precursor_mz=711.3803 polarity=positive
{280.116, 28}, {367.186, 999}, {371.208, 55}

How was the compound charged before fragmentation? [2M+Na]+
Monoisotopic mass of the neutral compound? 344.1961
Elemental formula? C17H24N6O2
MS2 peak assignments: 367.186 C17H24N6NaO2+
MS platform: Bruker timsTOF Pro 2
CE: 20/40/60 eV combined
Collision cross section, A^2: 254.3
